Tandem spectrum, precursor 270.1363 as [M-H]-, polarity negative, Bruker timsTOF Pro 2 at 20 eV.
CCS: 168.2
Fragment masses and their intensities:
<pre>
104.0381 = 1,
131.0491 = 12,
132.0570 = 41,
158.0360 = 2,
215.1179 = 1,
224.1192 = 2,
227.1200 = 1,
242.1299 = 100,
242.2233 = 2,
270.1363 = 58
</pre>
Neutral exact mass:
271.1433
Molecular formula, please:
C14H17N5O
Assign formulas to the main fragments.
131.0491 C9H7O-
What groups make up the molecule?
amide; benzene ring
SMILES:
O=C(Nc1cccc(-n2cnnn2)c1)C1CCCCC1
